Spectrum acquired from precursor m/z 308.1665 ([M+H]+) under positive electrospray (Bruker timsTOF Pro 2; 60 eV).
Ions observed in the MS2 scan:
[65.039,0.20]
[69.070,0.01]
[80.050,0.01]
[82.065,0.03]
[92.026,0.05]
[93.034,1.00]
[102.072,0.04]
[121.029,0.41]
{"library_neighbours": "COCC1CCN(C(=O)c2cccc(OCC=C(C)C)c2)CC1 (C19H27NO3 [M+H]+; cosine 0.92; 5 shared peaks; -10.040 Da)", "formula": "C17H22FNO3", "groups": "amide; alcohol; benzene ring; pyrrolidine; prenyl", "smiles": "C(C=C(C)C)Oc1cccc(C(=O)N2CC(F)CC2CO)c1"}
